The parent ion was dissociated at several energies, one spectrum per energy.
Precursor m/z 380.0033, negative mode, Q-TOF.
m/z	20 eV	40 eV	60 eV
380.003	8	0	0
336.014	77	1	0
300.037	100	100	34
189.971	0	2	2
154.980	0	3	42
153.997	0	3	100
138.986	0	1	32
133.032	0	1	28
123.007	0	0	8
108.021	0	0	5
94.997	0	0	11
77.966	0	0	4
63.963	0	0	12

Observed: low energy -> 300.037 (C12H14NO4S2-) base peak; high energy -> 153.997 (C6H4NO2S-) base peak.
1. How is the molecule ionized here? [M-H]-
2. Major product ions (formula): 336.014 C12H15ClNO4S2-; 300.037 C12H14NO4S2-; 154.980 C6H3O3S-; 153.997 C6H4NO2S-; 138.986 C6H3O2S-; 133.032 C5H9O2S-; 63.963 O2S-
3. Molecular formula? C13H16ClNO6S2
4. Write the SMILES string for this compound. O=C(O)c1ccc(S(=O)(=O)NCC2CCCS(=O)(=O)C2)cc1Cl
